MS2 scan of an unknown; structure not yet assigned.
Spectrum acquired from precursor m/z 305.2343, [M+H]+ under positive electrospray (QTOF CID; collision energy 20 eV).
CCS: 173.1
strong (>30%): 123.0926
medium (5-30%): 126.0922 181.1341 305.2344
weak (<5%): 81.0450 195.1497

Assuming [M+H]+, what neutral mass results? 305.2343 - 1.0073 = 304.2270 Da.
Candidate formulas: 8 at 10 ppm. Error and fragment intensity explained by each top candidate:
C14H29FN4O2 -1.4 ppm, 5%
C17H28N4O +2.3 ppm, 17%
C15H33N2O2P -3.1 ppm, 5%
Top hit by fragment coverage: C17H28N4O [+2.3 ppm, RDBE 6]
Consistent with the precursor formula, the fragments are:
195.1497 C11H19N2O+, loss of C6H10N2
181.1341 C10H17N2O+, loss of C7H12N2
126.0922 C7H12NO+, loss of C10H17N3
123.0926 C7H11N2+, loss of C10H18N2O
81.0450 C4H5N2+, loss of C13H24N2O
Output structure CCCn1cc(CN2CCCC2CN(C(C)=O)C2CC2)cn1, formula C17H28N4O.
